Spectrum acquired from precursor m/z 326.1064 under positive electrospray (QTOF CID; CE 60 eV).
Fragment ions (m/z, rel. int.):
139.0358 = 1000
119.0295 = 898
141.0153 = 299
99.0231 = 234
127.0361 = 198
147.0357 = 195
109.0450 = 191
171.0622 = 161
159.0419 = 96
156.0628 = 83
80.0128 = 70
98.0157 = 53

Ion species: [M+H]+. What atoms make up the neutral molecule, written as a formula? C13H13F2N5O3. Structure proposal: COC(=O)C(C)(NC(=O)Cn1cnnn1)c1cc(F)ccc1F. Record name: methyl 2-(2,5-difluorophenyl)-2-[2-(1H-1,2,3,4-tetrazol-1-yl)acetamido]propanoate.
